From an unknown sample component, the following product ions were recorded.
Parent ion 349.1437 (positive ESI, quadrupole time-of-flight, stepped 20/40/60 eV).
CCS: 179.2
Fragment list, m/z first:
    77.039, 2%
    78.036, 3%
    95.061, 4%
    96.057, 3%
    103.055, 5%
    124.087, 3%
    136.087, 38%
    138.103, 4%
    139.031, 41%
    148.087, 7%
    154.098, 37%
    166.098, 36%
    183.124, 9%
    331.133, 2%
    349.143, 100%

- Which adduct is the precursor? [M+H]+
- Elemental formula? C17H21ClN4O2
- Moieties: amide; benzene ring; aryl chloride
- Compound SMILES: Cc1nnc(C2OCCC2CNC(=O)Cc2c(C)cccc2Cl)[nH]1
